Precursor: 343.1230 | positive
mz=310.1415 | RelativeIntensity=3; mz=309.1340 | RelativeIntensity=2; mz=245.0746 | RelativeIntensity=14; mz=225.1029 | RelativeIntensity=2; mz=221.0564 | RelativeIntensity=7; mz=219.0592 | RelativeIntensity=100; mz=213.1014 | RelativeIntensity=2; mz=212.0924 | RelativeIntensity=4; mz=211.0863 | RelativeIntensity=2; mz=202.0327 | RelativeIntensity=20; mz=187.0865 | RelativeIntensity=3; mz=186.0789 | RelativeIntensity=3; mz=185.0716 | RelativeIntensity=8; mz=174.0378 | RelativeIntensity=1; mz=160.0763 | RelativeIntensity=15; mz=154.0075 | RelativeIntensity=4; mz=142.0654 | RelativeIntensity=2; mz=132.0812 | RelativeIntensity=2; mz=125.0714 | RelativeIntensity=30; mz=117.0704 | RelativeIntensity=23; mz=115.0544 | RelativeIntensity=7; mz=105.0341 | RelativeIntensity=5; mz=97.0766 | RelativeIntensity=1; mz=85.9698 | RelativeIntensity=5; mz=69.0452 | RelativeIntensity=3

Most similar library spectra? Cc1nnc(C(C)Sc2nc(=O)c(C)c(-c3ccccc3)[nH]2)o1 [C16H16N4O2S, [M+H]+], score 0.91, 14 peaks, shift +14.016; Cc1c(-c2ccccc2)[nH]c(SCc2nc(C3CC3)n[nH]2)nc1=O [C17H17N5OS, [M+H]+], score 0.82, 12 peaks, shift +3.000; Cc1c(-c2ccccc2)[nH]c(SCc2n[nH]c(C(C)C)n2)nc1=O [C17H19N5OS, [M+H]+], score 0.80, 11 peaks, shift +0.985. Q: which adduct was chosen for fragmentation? [M+H]+. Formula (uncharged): C17H18N4O2S. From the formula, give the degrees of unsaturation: 11. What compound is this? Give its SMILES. CCc1nnc(C(C)Sc2nc(=O)c(C)c(-c3ccccc3)[nH]2)o1. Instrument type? Bruker timsTOF Pro 2. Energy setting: 40 eV. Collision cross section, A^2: 179.4.
